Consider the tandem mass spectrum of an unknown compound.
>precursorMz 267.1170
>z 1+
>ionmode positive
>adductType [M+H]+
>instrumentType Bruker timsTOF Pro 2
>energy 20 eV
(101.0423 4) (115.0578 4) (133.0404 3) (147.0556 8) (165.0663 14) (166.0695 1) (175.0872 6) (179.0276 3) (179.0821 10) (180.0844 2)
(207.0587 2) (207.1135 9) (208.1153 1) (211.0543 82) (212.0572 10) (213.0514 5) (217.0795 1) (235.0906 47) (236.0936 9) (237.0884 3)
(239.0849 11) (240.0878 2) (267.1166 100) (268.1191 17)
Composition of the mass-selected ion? C13H19N2O2S+. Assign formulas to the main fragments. 239.0849 C11H15N2O2S+; 235.0906 C12H15N2OS+; 211.0543 C9H11N2O2S+; 207.1135 C11H15N2O2+; 179.0821 C9H11N2O2+; 175.0872 C10H11N2O+; 165.0663 C8H9N2O2+; 147.0556 C8H7N2O+. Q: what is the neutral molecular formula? C13H18N2O2S. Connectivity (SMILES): CCC1CN(c2ncccc2C(=O)OC)CCS1.
